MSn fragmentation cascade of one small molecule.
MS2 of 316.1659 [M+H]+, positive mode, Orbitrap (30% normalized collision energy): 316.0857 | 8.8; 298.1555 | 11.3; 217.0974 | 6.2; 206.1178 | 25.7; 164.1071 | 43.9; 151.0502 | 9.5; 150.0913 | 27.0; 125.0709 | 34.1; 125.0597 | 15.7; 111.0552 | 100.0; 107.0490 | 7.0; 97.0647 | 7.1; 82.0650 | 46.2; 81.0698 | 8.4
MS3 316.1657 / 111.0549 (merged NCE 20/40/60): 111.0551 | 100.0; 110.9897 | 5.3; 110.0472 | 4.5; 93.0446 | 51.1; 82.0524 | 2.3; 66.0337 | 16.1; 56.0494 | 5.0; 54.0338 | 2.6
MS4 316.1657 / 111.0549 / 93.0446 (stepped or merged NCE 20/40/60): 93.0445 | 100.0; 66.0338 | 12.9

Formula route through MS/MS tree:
C17H22N3O3+, minus C12H15NO2 gives C5H7N2O+, minus H2O gives C5H5N2+
Question: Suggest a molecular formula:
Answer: C17H21N3O3
Question: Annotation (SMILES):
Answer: COc1ncccc1NC(=O)CC1(n2cccc2)CCOCC1
Question: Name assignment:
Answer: EiM08-38832
